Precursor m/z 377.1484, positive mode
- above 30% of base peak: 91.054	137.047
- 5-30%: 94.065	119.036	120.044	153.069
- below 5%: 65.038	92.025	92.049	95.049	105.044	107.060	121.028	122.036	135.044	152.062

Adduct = [M+H]+
Formula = C22H20N2O4
Precursor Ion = C22H21N2O4+
Diagnostic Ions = 91.054 = benzyl/tropylium
Smiles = COc1cc(C=NNc2ccccc2C(=O)O)ccc1OCc1ccccc1
Instrument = Orbitrap ID-X
Collision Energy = NCE 60%
